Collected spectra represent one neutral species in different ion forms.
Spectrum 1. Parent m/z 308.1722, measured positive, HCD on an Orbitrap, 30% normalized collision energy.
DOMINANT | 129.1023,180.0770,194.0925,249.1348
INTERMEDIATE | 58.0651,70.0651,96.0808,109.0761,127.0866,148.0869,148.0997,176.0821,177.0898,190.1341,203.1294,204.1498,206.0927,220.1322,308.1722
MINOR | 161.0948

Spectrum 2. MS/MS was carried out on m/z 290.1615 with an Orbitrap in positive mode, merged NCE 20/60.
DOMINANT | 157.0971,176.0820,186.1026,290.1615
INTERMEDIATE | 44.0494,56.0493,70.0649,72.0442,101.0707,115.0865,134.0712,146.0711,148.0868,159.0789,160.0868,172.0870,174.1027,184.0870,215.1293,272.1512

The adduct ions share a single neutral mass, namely 307.1649 from 308.1722 as [M+H]+, 307.1648 from 290.1615 as [M+H-H2O]+.
FORMULA	C14H21N5O3
FRAGMENTS	from the [M+H]+ precursor, 249.1348 C12H17N4O2+, 206.0927 C10H12N3O2+, 194.0925 C9H12N3O2+, 180.0770 C8H10N3O2+, 129.1023 C6H13N2O+
SMILES	CNC(=O)CN1CCCN(c2nccc(C)c2[N+](=O)[O-])CC1
